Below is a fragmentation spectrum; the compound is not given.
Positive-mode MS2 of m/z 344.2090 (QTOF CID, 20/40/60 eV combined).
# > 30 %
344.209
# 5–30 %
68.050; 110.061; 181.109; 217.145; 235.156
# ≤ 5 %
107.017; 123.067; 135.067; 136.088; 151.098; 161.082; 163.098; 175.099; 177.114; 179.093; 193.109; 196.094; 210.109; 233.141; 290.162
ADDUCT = [M+H]+
FORMULA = C18H25N5O2
NAME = N-(cyclopropylmethyl)-6-{3-[(3,5-dimethyl-1,2-oxazol-4-yl)methoxy]pyrrolidin-1-yl}pyrimidin-4-amine
SMILES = Cc1noc(C)c1COC1CCN(c2cc(NCC3CC3)ncn2)C1
